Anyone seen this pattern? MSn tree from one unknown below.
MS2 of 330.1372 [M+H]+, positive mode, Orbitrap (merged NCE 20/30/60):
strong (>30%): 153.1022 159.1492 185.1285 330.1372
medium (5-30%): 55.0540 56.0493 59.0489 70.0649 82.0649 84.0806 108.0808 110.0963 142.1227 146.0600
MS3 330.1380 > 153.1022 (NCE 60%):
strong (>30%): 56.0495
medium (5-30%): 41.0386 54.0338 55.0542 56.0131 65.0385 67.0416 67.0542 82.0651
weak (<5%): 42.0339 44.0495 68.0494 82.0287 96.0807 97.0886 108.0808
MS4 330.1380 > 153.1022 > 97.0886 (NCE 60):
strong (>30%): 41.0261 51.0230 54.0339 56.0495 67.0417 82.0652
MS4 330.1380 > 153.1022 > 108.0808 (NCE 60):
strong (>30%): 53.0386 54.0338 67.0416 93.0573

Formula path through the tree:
C15H22ClFN3O2+ -(C7H9ClFNO)-> C8H13N2O+ -(C2H2NO)-> C6H11N+
C15H22ClFN3O2+ -(C7H9ClFNO)-> C8H13N2O+ -(CH3NO)-> C7H10N+
FORMULA	C15H21ClFN3O2
SMILES	COCCN1CCC(CNC(=O)Nc2ccc(F)c(Cl)c2)C1
